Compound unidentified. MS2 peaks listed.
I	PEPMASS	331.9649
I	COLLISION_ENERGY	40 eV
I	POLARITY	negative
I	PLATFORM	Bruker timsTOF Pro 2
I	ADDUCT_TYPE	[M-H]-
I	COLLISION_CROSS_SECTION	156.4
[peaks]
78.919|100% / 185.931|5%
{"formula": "C11H7BrF3N3O", "groups": "amide; benzene ring; pyrazole; trifluoromethyl; aryl bromide", "smiles": "O=C(Nc1n[nH]cc1Br)c1cccc(C(F)(F)F)c1"}
